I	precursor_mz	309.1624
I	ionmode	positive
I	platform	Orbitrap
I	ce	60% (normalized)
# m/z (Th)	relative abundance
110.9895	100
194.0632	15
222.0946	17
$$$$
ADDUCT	[M+H]+
CANDIDATE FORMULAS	C15H26ClFO3 (-1.1 ppm), C16H24N2O2S (-2.4 ppm), C17H25O3P (+3.2 ppm), C9H24N8S2 (-4.6 ppm); 13 CHNOPSFCl formulas within 5 ppm
FORMULA	C16H24N2O2S
FRAGMENTS	222.0946 C12H16NOS+, 194.0632 C10H12NOS+, 110.9895 C5H3OS+
RDBE	6
NAME	4-{2-[1-(THIOPHENE-3-CARBONYL)PIPERIDIN-2-YL]ETHYL}MORPHOLINE
SMILES	c1(C(=O)N2CCCCC2CCN2CCOCC2)ccsc1
